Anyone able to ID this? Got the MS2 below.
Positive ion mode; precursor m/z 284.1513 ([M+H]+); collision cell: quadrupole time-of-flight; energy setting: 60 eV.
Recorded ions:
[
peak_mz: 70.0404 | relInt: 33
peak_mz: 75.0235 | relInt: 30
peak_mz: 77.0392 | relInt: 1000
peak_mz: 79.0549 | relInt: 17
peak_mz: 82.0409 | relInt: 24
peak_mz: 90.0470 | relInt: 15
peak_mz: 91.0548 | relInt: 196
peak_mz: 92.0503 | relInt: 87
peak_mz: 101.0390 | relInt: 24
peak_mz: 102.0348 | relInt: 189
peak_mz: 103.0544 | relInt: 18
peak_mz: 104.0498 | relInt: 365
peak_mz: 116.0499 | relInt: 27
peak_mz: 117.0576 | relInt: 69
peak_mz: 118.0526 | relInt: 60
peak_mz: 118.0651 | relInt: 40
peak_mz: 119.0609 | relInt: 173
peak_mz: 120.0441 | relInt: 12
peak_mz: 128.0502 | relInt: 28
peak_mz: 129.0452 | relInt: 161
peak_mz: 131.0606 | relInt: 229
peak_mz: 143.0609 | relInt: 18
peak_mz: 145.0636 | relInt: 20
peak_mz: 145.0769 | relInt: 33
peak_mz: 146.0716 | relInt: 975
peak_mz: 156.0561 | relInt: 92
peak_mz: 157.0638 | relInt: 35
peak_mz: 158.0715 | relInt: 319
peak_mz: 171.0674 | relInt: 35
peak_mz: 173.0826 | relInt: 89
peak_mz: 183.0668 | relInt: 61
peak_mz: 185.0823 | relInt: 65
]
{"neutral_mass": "283.1433", "precursor_ion": "C15H18N5O+", "fragments": "158.0715 C9H8N3+, 146.0716 C8H8N3+, 129.0452 C8H5N2+, 119.0609 C7H7N2+, 77.0392 C6H5+", "diagnostic_ions": "77.0392 = phenyl", "formula": "C15H17N5O", "rdbe": "10", "groups": "benzene ring", "smiles": "CCC(C)c1nc(Cc2nncn2-c2ccccc2)no1", "name": "5-(butan-2-yl)-3-[(4-phenyl-4H-1,2,4-triazol-3-yl)methyl]-1,2,4-oxadiazole"}
